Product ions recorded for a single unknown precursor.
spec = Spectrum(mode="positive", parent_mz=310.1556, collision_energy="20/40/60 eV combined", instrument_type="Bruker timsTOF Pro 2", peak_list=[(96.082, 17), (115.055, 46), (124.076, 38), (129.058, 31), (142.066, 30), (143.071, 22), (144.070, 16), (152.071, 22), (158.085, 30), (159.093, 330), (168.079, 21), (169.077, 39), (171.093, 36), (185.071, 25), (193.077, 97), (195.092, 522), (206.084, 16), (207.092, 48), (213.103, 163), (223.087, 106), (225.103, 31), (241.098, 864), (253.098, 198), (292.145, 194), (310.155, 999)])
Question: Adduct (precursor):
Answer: [M+H]+
Question: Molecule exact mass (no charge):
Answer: 309.1477
Question: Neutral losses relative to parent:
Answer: H2O (water) to 292.145
Question: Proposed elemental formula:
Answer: C18H19N3O2
Question: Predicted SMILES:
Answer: Cc1ccc2cccc(NC(=O)C3CC(=O)N(C4CC4)C3)c2n1
